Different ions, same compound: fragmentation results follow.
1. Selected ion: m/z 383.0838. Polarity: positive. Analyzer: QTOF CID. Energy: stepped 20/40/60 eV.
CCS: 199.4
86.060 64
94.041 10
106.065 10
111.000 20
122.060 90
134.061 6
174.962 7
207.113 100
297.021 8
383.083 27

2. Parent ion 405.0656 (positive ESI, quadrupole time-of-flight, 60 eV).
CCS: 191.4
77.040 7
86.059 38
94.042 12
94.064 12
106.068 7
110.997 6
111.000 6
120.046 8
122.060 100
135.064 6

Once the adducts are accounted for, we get 382.0765 from 383.0838 as [M+H]+; 382.0764 from 405.0656 as [M+Na]+.
- What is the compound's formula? C17H19ClN2O4S
- What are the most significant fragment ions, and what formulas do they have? from the [M+Na]+ precursor, 122.060 C7H8NO+; 94.064 C6H8N+; 86.059 C4H8NO+; 77.040 C6H5+
- Inferred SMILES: C(=O)(COc1ccc(N(C)S(=O)(=O)c2ccc(Cl)cc2)cc1)NCC
